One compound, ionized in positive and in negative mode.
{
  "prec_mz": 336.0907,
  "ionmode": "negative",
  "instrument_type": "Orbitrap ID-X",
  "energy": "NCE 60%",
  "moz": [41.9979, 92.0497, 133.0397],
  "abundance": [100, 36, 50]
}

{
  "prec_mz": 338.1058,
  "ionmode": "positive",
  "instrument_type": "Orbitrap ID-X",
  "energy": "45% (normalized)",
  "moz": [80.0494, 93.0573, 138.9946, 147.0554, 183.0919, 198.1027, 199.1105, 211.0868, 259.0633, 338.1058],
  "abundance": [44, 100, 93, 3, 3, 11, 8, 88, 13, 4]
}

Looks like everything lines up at 337.0980 from 336.0907 as [M-H]-, 337.0985 from 338.1058 as [M+H]+ neutral.
Question: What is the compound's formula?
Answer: C19H16ClN3O
Question: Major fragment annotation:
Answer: from the [M+H]+ precursor, 259.0633 C14H12ClN2O+; 211.0868 C13H11N2O+; 138.9946 C7H4ClO+; 93.0573 C6H7N+; 80.0494 C5H6N+
Question: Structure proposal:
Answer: O=C(Nc1cccc(NCc2ccncc2)c1)c1ccccc1Cl
